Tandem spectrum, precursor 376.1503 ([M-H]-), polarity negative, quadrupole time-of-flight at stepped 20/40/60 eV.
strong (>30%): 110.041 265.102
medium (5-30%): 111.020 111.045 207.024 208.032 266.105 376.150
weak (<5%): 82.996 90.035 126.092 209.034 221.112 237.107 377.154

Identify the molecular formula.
C19H24FN3O2S
Assigned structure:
CC(C)(C)N(CC(=O)NCc1cccs1)CC(=O)Nc1ccc(F)cc1
